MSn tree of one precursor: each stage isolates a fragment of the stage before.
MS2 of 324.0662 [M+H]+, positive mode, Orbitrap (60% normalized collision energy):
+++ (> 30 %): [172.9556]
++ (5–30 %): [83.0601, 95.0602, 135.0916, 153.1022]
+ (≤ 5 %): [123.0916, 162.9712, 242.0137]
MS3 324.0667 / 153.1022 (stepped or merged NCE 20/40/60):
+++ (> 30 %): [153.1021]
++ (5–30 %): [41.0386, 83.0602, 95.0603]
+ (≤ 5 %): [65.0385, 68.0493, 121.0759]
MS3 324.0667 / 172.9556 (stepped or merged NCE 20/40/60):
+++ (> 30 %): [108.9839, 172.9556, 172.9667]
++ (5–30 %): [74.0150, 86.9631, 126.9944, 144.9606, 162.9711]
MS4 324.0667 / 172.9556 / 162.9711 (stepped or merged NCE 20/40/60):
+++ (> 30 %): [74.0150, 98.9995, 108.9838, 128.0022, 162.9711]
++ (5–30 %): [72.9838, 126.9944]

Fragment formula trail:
C15H16Cl2N3O+, minus C8H13N3 gives C7H3Cl2O+
Formula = C15H15Cl2N3O
Smiles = Cc1cnn(CC2CN(C(=O)c3cc(Cl)cc(Cl)c3)C2)c1
